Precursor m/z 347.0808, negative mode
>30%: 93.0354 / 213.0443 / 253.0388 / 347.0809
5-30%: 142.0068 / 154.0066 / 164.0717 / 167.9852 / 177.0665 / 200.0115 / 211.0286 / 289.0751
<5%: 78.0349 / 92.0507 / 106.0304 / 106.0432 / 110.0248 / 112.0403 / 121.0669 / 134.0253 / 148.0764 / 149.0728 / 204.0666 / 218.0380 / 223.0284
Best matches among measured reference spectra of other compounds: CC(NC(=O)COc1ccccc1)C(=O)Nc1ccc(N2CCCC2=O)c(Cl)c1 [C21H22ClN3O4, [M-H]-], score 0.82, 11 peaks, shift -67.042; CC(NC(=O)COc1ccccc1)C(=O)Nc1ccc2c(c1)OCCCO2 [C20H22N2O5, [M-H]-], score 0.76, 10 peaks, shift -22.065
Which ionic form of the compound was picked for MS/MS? [M-H]-
Assigned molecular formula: C17H17ClN2O4
Which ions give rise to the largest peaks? 253.0388 C11H10ClN2O3-; 213.0443 C9H10ClN2O2-; 211.0286 C9H8ClN2O2-; 142.0068 C6H5ClNO-; 93.0354 C6H5O-
Structure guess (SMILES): CC(NC(=O)COc1ccccc1)C(=O)Nc1ccc(O)c(Cl)c1
Instrument: Bruker timsTOF Pro 2
Collision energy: 20/40/60 eV combined
Collision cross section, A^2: 183.0
